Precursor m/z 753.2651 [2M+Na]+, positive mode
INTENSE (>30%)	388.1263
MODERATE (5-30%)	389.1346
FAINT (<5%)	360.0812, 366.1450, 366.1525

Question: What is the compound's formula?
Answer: C20H19N3O4
Question: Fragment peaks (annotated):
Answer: 388.1263 C20H19N3NaO4+
Question: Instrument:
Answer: Bruker timsTOF Pro 2
Question: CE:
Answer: 20 eV
Question: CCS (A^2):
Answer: 269.7
